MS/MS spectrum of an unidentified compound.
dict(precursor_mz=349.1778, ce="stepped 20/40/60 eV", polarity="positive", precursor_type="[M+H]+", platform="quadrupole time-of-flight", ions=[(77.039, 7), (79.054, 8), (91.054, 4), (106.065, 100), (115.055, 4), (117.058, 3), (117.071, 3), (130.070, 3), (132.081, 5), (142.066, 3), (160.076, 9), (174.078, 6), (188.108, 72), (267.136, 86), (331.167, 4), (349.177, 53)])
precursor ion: C19H21N6O+
formula: C19H20N6O
smiles: O=C(Nc1cccc(CNc2cncc(-n3cccn3)n2)c1)C1CCC1
